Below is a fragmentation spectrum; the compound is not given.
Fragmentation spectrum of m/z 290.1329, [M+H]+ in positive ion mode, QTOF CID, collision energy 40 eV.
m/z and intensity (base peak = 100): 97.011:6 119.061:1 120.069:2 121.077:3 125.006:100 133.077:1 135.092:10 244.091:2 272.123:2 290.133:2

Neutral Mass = 289.1249
Precursor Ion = C15H20N3OS+
Fragments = 135.092 C8H11N2+, 125.006 C6H5OS+, 97.011 C5H5S+
Formula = C15H19N3OS
Rdbe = 8
Groups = amide, thiophene, imidazole
Name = N-({5H,6H,7H,8H-imidazo[1,2-a]pyridin-7-yl}methyl)-N,4-dimethylthiophene-3-carboxamide
Smiles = Cc1cscc1C(=O)N(C)CC1CCn2ccnc2C1
